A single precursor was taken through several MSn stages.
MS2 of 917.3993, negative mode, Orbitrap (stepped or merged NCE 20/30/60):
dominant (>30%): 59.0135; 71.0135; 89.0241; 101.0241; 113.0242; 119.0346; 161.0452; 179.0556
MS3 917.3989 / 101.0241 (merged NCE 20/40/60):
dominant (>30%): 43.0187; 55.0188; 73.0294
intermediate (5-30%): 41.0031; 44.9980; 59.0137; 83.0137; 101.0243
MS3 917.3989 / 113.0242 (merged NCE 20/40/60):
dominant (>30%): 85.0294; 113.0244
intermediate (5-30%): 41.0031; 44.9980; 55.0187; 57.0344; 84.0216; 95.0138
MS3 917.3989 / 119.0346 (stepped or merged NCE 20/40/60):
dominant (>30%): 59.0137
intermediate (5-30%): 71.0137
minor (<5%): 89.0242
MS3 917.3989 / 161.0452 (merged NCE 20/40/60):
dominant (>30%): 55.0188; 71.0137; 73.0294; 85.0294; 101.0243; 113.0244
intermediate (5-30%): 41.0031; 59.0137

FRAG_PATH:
C43H65O21-, minus C39H60O18 gives C4H5O3-
C43H65O21-, minus C38H60O18 gives C5H5O3-
C43H65O21-, minus C39H58O17 gives C4H7O4-
C43H65O21-, minus C37H56O16 gives C6H9O5-
Adduct: [M+HCOO]-
Formula: C42H64O19
Smiles: COC1C(O)C(OC2CCC3(C=O)C(CCC4C3CCC3(C)C(C5=CC(=O)OC5)CCC43O)C2)OC(C)C1OC1OC(COC2OC(CO)C(O)C(O)C2O)C(O)C(O)C1O
Name: Thevetin A
